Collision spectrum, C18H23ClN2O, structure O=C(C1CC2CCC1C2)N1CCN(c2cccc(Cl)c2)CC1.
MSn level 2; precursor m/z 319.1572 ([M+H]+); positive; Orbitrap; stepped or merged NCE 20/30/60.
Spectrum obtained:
strong (>30%): 95.085 [C7H11+] 197.084 [C10H14ClN2+]
medium (5-30%): 319.157 [C18H24ClN2O+] 123.080 [C8H11O+] 154.041 [C8H9ClN+] 67.054 [C5H7+]
